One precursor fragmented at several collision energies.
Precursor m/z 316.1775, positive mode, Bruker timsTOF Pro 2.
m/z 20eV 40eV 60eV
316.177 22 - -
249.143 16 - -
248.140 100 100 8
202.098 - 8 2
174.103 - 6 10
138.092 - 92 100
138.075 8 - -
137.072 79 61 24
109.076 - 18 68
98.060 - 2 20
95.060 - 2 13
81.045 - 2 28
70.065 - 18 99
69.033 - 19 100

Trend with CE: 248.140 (C13H18N3O2+) dominant early, 138.092 (C8H12NO+) dominant late.
Question: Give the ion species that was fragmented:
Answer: [M+H]+
Question: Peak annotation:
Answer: 248.140 C13H18N3O2+; 138.092 C8H12NO+; 137.072 C7H9N2O+; 109.076 C6H9N2+; 98.060 C5H8NO+; 95.060 C5H7N2+; 81.045 C4H5N2+; 70.065 C4H8N+
Question: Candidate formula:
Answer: C16H21N5O2
Question: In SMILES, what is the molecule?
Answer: c1cnn(CCCC(=O)N2CCCC2c2noc(C3CC3)n2)c1
